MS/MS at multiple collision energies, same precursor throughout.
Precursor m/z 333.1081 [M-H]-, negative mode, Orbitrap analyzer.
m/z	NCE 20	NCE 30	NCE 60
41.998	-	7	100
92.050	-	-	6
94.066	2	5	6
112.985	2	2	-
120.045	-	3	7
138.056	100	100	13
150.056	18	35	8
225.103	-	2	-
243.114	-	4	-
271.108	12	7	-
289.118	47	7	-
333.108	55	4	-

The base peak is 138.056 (C7H8NO2-) when the collision energy is low and 41.998 (CNO-) when it is high.
Major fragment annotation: 289.118 C15H17N2O4-; 271.108 C15H15N2O3-; 150.056 C8H8NO2-; 138.056 C7H8NO2-; 41.998 CNO-
MolecularFormula: C16H18N2O6
Canonical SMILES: c1cc(OC)cc(C(=O)NC2CC(N)(C(=O)O)C3C(C(=O)O)C23)c1
